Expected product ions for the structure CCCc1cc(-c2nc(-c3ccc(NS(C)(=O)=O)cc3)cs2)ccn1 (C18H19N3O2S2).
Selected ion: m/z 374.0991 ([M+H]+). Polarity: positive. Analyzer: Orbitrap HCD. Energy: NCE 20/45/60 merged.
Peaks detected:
mz,intensity,formula
266.0755,6,C15H12N3S+
268.1038,27,
295.1148,100,C17H17N3S+
374.0997,26,C18H20N3O2S2+
